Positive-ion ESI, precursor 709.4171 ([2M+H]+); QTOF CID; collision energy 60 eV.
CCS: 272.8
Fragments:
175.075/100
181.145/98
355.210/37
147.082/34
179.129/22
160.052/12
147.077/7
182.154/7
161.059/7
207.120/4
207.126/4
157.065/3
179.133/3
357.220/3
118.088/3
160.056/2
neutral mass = 354.2056
precursor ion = C40H53N8O4+
fragments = 181.145 C9H17N4+, 179.129 C9H15N4+, 175.075 C11H11O2+, 160.052 C8H6N3O+, 147.082 C10H11O+
formula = C20H26N4O2
rdbe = 10
groups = amide; methoxy; benzene ring; piperidine
smiles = CCc1nc(C2CCN(C(=O)C3CC3c3ccc(OC)cc3)CC2)n[nH]1
name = rac-4-(5-ethyl-1H-1,2,4-triazol-3-yl)-1-[(1R,2R)-2-(4-methoxyphenyl)cyclopropanecarbonyl]piperidine
